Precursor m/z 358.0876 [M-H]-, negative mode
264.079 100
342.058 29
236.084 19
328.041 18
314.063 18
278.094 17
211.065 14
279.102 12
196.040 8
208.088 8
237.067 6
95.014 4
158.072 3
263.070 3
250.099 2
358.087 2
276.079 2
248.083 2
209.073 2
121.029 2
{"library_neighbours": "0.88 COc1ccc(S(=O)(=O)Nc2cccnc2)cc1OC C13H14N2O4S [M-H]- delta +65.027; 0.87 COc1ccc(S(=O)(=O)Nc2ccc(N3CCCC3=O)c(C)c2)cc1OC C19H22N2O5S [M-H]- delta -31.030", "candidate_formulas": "C10H23ClN5O3PS (+0.3 ppm), C17H17N3O4S (+2.5 ppm), C15H14FN7OS (-4.4 ppm), C11H22NO10P (-9.1 ppm); 104 CHNOPSFCl formulas within 10 ppm", "formula": "C17H17N3O4S", "precursor_ion": "C17H16N3O4S-", "smiles": "COc1ccc(S(=O)(=O)Nc2cccc(-n3cccn3)c2)cc1OC", "instrument": "Bruker timsTOF Pro 2", "collision_energy": "40 eV", "ccs": "184.3"}
